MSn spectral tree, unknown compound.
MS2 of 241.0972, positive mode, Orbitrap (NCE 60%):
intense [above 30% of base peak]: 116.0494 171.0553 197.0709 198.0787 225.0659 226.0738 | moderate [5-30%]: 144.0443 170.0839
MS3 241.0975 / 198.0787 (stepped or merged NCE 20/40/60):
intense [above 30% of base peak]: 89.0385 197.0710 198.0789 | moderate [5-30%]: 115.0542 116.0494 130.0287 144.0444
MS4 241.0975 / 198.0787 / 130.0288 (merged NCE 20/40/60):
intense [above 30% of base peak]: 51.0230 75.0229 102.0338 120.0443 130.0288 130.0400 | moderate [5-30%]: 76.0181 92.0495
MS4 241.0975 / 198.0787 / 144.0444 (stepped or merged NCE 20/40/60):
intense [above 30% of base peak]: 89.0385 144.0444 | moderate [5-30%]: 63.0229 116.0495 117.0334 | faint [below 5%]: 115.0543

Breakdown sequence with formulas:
C14H13N2O2+, minus C2H3O gives C12H10N2O+
ADDUCT	[M+H]+
FORMULA	C14H12N2O2
SMILES	CC(C)c1nc2c([nH]1)C(=O)C(=O)c1ccccc1-2
